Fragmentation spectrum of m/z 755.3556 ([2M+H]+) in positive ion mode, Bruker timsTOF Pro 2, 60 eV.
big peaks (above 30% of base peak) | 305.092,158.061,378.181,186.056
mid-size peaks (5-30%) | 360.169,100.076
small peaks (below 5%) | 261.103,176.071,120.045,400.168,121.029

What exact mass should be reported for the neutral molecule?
377.1739
Composition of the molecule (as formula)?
C22H23N3O3
Annotated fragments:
378.181 C22H24N3O3+; 305.092 C18H13N2O3+; 158.061 C10H8NO+
Suggested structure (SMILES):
COc1ccc2nc(C(=O)Nc3ccc(C(=O)N(CC)CC)cc3)ccc2c1
